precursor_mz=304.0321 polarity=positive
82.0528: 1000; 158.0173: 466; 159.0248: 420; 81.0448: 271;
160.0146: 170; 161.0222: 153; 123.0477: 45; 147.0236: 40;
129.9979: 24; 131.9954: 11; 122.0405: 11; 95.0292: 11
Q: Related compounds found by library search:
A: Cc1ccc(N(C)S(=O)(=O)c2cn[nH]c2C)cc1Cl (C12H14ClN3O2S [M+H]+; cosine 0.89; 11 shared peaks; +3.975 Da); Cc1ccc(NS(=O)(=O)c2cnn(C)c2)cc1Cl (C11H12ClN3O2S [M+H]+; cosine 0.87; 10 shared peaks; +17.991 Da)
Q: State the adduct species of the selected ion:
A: [M+H]+
Q: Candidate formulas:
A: C11H11ClFN3O2S (+1.2 ppm), C14H10ClN3OS (+5.0 ppm), C7H9F3N3O5P (+5.4 ppm); 60 CHNOPSFCl formulas within 10 ppm
Q: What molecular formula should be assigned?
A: C11H11ClFN3O2S
Q: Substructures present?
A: aniline nitrogen, sulfonamide, benzene ring, pyrazole, aryl fluoride, aryl chloride
Q: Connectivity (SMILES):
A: CN(c1ccc(F)c(Cl)c1)S(=O)(=O)c1cnn(C)c1
Q: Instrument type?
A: Bruker timsTOF Pro 2
Q: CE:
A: 40 eV
Q: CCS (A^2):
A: 167.3
